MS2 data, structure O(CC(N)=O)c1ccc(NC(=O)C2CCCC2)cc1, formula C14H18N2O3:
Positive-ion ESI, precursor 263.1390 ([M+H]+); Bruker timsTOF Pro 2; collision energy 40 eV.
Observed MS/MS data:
Peak m/z	intensity	label
94.0653	100	C6H8N+
69.0700	71	C5H9+
109.0523	63	C6H7NO+
122.0605	53	C7H8NO+
108.0446	28	C6H6NO+
77.0385	24	C6H5+
92.0495	24	C6H6N+
80.0497	8	C5H6N+
120.0444	7	C7H6NO+
97.0649	6	C6H9O+
206.1183	2	C12H16NO2+
Collision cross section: 166.0
